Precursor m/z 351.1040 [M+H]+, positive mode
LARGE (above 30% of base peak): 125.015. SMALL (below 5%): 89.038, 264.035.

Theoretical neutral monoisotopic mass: 350.0968. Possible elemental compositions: C16H19ClN4OS (-0.2 ppm), C21H18O3S (-2.7 ppm), C10H23O11P (-3.1 ppm), C13H25ClF2O2S2 (+4.2 ppm), C14H24ClN2O2PS (-5.0 ppm); 58 CHNOPSFCl formulas within 5 ppm. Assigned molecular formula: C16H19ClN4OS. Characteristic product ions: 125.015 = chlorobenzyl. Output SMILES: CCCNC(=O)CSc1cc(NCc2ccc(Cl)cc2)ncn1. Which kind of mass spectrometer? Orbitrap ID-X. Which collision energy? NCE 60.
